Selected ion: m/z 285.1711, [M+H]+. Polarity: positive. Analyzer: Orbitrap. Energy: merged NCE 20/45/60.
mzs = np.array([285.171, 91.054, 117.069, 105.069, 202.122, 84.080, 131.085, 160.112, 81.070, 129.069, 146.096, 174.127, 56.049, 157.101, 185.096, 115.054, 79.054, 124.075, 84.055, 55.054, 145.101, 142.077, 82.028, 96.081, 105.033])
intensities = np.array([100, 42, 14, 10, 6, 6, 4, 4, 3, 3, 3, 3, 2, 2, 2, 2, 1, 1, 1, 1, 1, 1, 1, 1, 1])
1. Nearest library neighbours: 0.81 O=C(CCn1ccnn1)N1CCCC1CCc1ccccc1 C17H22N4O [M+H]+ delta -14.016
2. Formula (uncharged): C16H20N4O
3. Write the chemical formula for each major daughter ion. 117.069 C9H9+, 105.069 C8H9+, 91.054 C7H7+
4. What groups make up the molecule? amide, benzene ring, piperidine
5. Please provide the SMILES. Cn1nncc1C(=O)N1CCCC(C)(c2ccccc2)C1
